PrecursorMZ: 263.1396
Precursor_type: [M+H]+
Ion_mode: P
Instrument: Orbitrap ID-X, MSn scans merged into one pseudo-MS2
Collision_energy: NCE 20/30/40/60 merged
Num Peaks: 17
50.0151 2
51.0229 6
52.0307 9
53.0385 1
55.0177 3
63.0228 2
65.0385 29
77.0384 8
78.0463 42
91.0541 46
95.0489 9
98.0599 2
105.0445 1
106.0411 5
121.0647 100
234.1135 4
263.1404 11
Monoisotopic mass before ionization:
262.1317
Top-ranked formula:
C14H18N2O3
Give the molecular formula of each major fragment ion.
121.0647 C8H9O+, 95.0489 C6H7O+, 91.0541 C7H7+, 78.0463 C6H6+, 77.0384 C6H5+, 65.0385 C5H5+, 52.0307 C4H4+, 51.0229 C4H3+
Can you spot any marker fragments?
91.0541 = benzyl/tropylium, 77.0384 = phenyl
Q: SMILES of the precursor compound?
COc1cccc(CNC(=O)C2CCC(=O)NC2)c1
